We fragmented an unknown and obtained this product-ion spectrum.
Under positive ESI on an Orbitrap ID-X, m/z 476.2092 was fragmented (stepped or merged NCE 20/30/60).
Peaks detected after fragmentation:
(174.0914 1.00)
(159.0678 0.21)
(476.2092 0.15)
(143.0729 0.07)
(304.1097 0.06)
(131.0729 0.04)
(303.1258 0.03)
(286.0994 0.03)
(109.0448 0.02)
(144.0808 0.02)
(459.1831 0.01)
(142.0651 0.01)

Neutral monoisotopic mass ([M+H]+): 476.2092 - 1.0073 = 475.2019 Da
Formula: C26H26FN5O3, -0.1 ppm, RDBE 16 (one of 96 candidates at 5 ppm).
What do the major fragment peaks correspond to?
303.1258 C15H16FN4O2+, loss of C11H11NO
174.0914 C11H12NO+, loss of C15H15FN4O2
Record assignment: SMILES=COc1ccc2[nH]cc(CCNC(=O)c3cc4n(n3)CCCN(Cc3ccc(F)cc3)C4=O)c2c1; formula=C26H26FN5O3
Positional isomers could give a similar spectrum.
